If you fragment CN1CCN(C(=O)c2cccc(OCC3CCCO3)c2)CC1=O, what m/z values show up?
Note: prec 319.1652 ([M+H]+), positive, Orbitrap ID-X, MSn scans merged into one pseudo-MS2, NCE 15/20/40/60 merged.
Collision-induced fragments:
<peaks>
mz 43.0178 abund 16 "C2H3O+"
mz 65.0385 abund 31 "C5H5+"
mz 111.0440 abund 25
mz 121.0283 abund 78 "C7H5O2+"
mz 178.0864 abund 12 "C10H12NO2+"
mz 205.0861 abund 100 "C12H13O3+"
mz 319.1654 abund 67 "C17H23N2O4+"
</peaks>
